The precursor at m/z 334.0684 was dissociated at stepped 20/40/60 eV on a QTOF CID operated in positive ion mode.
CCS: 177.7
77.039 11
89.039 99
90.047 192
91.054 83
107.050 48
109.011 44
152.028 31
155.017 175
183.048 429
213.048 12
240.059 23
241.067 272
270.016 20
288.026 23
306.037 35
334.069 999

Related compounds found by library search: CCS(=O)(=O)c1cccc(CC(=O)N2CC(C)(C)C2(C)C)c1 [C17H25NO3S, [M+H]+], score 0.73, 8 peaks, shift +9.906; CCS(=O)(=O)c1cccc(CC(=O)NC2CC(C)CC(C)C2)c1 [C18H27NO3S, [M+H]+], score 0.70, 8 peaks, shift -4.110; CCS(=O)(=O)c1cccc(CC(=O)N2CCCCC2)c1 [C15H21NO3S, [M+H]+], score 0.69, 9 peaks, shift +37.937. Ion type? [M+H]+. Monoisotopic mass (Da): 333.0606. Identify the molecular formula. C15H15N3O2S2. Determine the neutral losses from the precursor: C2H4 (ethylene) to 306.037. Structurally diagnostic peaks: 91.054 = benzyl/tropylium. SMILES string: c1ccc(CNc2ncnc3ccsc23)cc1S(=O)(=O)CC. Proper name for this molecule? N-{[3-(ethanesulfonyl)phenyl]methyl}thieno[3,2-d]pyrimidin-4-amine.
